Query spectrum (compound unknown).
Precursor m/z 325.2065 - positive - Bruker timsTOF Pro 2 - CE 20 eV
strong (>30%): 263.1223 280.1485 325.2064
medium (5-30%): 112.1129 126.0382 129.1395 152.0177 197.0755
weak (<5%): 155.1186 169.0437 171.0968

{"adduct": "[M+H]+", "formula": "C16H28N4OS", "smiles": "CN(C)C(CNC(=O)NCC1(N)CCCCC1)c1cccs1"}
